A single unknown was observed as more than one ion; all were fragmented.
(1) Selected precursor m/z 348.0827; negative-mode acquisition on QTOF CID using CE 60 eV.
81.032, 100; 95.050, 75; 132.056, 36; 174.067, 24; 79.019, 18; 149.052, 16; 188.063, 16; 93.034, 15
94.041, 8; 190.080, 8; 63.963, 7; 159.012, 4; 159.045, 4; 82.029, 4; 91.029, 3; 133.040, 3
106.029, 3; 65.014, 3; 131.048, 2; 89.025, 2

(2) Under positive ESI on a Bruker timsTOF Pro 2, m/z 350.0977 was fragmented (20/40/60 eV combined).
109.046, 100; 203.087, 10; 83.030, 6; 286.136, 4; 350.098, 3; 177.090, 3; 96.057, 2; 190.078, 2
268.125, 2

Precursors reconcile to 349.0900 from 348.0827 as [M-H]-, 349.0904 from 350.0977 as [M+H]+.
Q: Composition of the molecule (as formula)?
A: C16H16FN3O3S
Q: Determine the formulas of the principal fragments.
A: from the [M+H]+ precursor, 109.046 C7H6F+
Q: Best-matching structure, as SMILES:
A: Cc1cc(S(=O)(=O)Nc2ccnn2Cc2ccc(F)cc2)c(C)o1
